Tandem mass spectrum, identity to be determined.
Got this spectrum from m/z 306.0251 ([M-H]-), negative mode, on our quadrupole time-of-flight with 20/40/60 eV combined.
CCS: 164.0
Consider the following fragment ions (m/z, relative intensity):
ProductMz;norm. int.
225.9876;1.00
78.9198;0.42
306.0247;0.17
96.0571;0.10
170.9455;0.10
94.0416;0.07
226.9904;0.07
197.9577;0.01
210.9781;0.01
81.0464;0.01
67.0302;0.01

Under [M-H]-, neutral M equals 306.0251 + 1.0073 = 307.0324 Da.
Elemental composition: C13H14BrN3O, +1.1 ppm, RDBE 8.
Main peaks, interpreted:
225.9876 C9H9BrNO-, loss of C4H4N2
170.9455 C6H4BrO-, loss of C7H9N3
96.0571 C4H6N3-, loss of C9H7BrO
94.0416 C4H4N3-, loss of C9H9BrO
78.9198 Br-, loss of C13H13N3O; bromide
Pieces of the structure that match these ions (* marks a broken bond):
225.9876 *NC1CCOc2c(Br)cccc21
170.9455 *Oc1c(*)cccc1Br
96.0571 *NCc1cc[nH]n1
94.0416 *NCc1cc[nH]n1
The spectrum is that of 8-bromo-N-[(1H-pyrazol-3-yl)methyl]-3,4-dihydro-2H-1-benzopyran-4-amine, C13H14BrN3O, SMILES Brc1cccc2c1OCCC2NCc1cc[nH]n1.
Some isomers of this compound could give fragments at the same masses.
